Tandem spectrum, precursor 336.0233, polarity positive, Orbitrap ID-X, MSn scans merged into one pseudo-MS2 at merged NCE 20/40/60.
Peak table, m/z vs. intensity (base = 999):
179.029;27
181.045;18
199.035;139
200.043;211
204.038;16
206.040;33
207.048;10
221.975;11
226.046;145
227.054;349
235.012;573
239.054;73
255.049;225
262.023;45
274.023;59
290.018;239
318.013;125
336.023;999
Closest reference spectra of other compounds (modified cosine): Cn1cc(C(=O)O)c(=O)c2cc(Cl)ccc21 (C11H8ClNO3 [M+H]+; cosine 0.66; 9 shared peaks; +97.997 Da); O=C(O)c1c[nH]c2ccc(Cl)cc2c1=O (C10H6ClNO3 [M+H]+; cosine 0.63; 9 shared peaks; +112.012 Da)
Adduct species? [M+H]+
Theoretical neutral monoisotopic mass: 335.0161
What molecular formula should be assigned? C16H8ClF2NO3
Precursor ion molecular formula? C16H9ClF2NO3+
Major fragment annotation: 318.013 C16H7ClF2NO2+, 290.018 C15H7ClF2NO+, 274.023 C15H7ClF2N+, 262.023 C14H7ClF2N+, 255.049 C15H7F2NO+, 239.054 C15H7F2N+, 227.054 C14H7F2N+, 226.046 C14H6F2N+
What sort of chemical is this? Phenylquinolines
Candidate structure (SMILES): O=C(O)c1cn(-c2ccc(F)cc2)c2cc(Cl)c(F)cc2c1=O
